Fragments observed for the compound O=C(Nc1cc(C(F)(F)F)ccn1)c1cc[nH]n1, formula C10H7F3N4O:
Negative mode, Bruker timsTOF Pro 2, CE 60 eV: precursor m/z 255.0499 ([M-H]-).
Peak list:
64.019=6
67.029=5
68.995=25
74.003=23
91.029=4
92.025=6
92.995=45
98.003=4
99.999=4
101.014=7
114.016=27
115.030=5
134.022=79
141.027=20
161.033=100
185.035=4
Ion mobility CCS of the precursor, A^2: 147.9
